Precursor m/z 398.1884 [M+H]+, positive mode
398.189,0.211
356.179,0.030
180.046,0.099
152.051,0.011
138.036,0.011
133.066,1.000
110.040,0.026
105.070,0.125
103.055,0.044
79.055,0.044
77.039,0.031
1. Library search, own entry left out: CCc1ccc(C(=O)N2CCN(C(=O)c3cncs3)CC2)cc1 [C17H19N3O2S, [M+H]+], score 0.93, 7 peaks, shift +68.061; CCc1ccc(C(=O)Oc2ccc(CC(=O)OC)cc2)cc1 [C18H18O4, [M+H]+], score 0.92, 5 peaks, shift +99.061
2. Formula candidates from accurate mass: C17H28ClN7S (-1.1 ppm), C23H28NO3P (+1.1 ppm), C22H24FN3O3 (+2.4 ppm); 85 CHNOPSFCl formulas within 10 ppm
3. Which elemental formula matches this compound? C22H24FN3O3
4. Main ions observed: 180.046 C9H7FNO2+; 105.070 C8H9+; 103.055 C8H7+
5. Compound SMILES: c1cc(CC)ccc1C(=O)N1CCN(C(=O)c2cc(NC(C)=O)ccc2F)CC1
6. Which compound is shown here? N-{3-[4-(4-ethylbenzoyl)piperazine-1-carbonyl]-4-fluorophenyl}acetamide
7. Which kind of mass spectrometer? Bruker timsTOF Pro 2
8. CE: stepped 20/40/60 eV
9. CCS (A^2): 187.8
